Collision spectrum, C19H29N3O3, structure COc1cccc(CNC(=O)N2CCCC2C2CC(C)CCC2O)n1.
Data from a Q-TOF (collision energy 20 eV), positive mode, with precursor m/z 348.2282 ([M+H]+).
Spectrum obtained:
348.229 ... 60 (C19H30N3O3+), 330.219 ... 6 (C19H28N3O2+), 210.150 ... 4 (C12H20NO2+), 184.170 ... 100 (C11H22NO+), 166.160 ... 8 (C11H20N+), 165.067 ... 78 (C8H9N2O2+), 139.087 ... 8 (C7H11N2O+), 122.061 ... 6 (C7H8NO+), 114.055 ... 3
Collision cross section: 183.9
